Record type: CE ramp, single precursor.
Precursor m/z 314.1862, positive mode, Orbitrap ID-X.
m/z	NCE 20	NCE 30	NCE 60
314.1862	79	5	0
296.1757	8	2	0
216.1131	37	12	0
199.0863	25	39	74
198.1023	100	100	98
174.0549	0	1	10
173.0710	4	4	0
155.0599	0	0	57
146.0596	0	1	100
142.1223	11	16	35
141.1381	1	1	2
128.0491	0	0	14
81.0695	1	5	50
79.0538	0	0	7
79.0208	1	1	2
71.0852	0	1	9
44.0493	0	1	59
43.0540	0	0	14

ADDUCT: [M+H]+
FRAGMENTS: 216.1131 C12H14N3O+; 199.0863 C12H11N2O+; 198.1023 C12H12N3+; 155.0599 C10H7N2+; 142.1223 C8H16NO+; 128.0491 C9H6N+; 81.0695 C6H9+; 44.0493 C2H6N+
FORMULA: C18H23N3O2
NAME: N-{2-[(4-methylpentanoyl)amino]ethyl}-2-quinolinecarboxamide
SMILES: c1cccc2ccc(C(=O)NCCNC(=O)CCC(C)C)nc12
